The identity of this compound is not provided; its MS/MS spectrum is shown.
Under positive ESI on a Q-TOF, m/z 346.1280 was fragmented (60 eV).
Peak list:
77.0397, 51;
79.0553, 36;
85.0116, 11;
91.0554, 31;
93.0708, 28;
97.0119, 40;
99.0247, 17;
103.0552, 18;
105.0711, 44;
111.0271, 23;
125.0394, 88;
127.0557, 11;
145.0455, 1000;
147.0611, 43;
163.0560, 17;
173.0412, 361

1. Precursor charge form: [M+H]+
2. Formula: C19H20FNO2S
3. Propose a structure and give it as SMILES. O=C(NC1CCOC2(CCSC2)C1)c1ccc(F)c2ccccc12
